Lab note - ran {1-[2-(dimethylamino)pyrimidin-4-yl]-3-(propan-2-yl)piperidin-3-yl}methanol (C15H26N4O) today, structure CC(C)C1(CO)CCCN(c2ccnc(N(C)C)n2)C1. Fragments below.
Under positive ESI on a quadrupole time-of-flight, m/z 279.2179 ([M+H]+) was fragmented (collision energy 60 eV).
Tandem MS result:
219.162 0.64 C12H19N4+; 205.146 0.21 C11H17N4+; 191.130 0.28 C10H15N4+;
165.114 0.29 C8H13N4+; 151.099 0.72 C7H11N4+; 122.072 1.00 C6H8N3+;
108.057 0.28 C5H6N3+
